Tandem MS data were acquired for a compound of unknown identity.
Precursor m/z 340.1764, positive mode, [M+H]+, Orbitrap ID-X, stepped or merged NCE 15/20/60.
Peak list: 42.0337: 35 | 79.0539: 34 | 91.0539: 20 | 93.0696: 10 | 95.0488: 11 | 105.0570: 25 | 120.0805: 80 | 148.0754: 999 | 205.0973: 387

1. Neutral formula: C18H21N5O2
2. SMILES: CCn1cccc1-c1noc(CNC(=O)c2ccc(N(C)C)cc2)n1
3. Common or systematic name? 4-(dimethylamino)-N-((3-(1-ethyl-1H-pyrrol-2-yl)-1,2,4-oxadiazol-5-yl)methyl)benzamide
